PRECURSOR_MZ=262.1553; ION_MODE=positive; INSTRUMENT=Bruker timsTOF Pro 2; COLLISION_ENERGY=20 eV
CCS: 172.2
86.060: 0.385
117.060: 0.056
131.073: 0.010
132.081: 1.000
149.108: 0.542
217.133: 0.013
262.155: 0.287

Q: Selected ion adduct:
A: [M+H]+
Q: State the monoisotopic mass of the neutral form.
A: 261.1477
Q: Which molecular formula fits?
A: C14H19N3O2
Q: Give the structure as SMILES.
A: O=C(NCc1ccc2c(c1)CNC2)C1COCCN1
